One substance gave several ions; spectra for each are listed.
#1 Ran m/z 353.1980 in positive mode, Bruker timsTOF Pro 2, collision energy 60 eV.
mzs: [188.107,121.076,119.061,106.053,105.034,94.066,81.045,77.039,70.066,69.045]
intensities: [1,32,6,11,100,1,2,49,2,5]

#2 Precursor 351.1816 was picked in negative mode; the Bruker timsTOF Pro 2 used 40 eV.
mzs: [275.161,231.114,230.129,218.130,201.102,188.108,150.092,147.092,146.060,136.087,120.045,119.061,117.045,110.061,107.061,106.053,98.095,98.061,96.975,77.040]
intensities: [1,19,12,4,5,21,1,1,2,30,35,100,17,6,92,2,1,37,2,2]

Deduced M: 352.1907 from 353.1980 as [M+H]+, 352.1889 from 351.1816 as [M-H]-.
{"formula": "C20H24N4O2", "fragments": "from the [M-H]- precursor, 136.087 C7H10N3-; 120.045 C7H6NO-; 119.061 C7H7N2-; 107.061 C6H7N2-; 98.061 C5H8NO-", "smiles": "c1cnc(C2CCCN2C(=O)C2CCCN(C(=O)c3ccccc3)C2)[nH]1"}
